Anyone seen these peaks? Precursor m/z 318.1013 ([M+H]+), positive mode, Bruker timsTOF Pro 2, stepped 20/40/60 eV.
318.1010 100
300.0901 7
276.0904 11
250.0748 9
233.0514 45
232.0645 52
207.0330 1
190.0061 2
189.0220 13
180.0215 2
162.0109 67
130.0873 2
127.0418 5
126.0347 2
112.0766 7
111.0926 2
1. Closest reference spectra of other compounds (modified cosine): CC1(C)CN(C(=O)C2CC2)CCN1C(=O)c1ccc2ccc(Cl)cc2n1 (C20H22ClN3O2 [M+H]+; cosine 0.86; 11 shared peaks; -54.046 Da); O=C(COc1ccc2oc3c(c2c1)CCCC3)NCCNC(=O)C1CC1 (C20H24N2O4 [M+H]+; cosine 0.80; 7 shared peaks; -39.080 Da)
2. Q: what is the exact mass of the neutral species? 317.0931
3. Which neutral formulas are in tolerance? C16H16ClN3O2 (+2.9 ppm), C14H12F5N3 (-3.5 ppm), C9H18F2N3O5P (-3.8 ppm), C10H15N5O7 (-9.9 ppm); 55 CHNOPSFCl formulas within 10 ppm
4. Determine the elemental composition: C16H16ClN3O2
5. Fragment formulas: 232.0645 C12H11ClN3+; 189.0220 C10H6ClN2+; 162.0109 C9H5ClN+
6. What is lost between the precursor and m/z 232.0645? C4H6O2
7. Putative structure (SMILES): CC1CC(=O)NCCN1C(=O)c1ccc2ccc(Cl)cc2n1
